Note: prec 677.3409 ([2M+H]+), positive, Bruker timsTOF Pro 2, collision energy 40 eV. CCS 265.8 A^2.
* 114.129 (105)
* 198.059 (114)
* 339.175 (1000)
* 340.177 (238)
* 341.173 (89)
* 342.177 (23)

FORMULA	C17H26N2O3S
FRAGMENTS	198.059 C9H12NO2S+, 114.129 C7H16N+
RDBE	6
SMILES	c1(NCC(=O)N2CCCCCCC2)ccc(S(=O)(=O)CC)cc1
